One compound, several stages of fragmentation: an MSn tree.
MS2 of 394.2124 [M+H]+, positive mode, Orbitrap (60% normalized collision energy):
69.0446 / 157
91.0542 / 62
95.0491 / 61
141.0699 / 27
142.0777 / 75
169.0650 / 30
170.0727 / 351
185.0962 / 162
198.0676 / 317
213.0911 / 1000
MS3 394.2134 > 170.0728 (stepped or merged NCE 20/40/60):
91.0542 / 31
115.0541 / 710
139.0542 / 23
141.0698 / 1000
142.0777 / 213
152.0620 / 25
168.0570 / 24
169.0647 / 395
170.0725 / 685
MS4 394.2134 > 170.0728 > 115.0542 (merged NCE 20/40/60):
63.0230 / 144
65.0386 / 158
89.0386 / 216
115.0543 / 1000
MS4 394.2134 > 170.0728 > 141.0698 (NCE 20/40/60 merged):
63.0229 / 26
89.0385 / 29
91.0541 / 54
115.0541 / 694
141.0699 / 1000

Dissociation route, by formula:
C23H28N3O3+ -(C11H18N3O2)-> C12H10O+ -(C3H3O)-> C9H7+
C23H28N3O3+ -(C11H18N3O2)-> C12H10O+ -(CHO)-> C11H9+
formula	C23H27N3O3
smiles	COc1ccccc1Oc1ccc(CNC2CC(Cn3ccnc3)CC2O)cc1
